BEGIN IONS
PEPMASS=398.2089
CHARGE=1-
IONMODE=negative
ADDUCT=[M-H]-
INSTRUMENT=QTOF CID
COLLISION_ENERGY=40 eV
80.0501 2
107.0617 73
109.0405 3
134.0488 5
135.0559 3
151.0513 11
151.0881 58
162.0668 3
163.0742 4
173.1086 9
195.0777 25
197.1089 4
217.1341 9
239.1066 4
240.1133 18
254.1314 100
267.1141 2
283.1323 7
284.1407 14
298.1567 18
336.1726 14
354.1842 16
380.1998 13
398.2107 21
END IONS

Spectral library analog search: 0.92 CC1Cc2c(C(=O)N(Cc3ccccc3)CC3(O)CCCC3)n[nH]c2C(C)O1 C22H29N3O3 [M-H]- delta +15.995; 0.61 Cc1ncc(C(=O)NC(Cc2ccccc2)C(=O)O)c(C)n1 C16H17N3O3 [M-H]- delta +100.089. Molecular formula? C22H29N3O4. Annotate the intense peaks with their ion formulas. 354.1842 C20H24N3O3-, 336.1726 C20H22N3O2-, 298.1567 C17H20N3O2-, 284.1407 C16H18N3O2-, 254.1314 C15H16N3O-, 240.1133 C14H14N3O-, 151.0881 C8H11N2O-, 107.0617 C6H7N2-. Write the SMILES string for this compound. C(=O)(c1n[nH]c2c1CC(C)OC2C)N(Cc1ccccc1)CC1(O)CCOCC1.
